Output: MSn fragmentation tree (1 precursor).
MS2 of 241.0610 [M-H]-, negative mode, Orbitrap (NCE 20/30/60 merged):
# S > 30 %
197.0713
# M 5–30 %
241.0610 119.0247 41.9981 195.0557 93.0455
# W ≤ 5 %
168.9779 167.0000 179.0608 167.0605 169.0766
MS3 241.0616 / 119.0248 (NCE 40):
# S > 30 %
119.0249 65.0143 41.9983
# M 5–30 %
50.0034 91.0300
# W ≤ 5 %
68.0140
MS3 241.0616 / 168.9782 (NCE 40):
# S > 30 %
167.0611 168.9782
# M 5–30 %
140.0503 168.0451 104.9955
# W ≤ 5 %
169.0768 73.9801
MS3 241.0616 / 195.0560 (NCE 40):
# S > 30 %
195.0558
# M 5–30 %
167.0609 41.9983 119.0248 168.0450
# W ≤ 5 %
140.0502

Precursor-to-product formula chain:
C13H9N2O3-, minus C7H6O2 gives C6H3N2O-
C13H9N2O3-, minus CH2O2 gives C12H7N2O-
Question: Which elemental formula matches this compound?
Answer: C13H10N2O3
Question: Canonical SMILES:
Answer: O=C(Nc1cnccc1C(=O)O)c1ccccc1
